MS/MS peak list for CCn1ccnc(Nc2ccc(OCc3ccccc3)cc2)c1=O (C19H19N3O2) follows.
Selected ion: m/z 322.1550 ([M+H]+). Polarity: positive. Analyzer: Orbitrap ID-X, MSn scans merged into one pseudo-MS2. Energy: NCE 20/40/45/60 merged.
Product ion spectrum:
```text
> m/z=63.0229, i=5
> m/z=65.0385, i=38
> m/z=80.0494, i=5
> m/z=91.0541, i=100
> m/z=146.0712, i=5
> m/z=174.0663, i=41
> m/z=202.0612, i=16
> m/z=202.0975, i=42
> m/z=203.1054, i=23
> m/z=230.0926, i=20
> m/z=231.1003, i=19
> m/z=322.1551, i=42
```
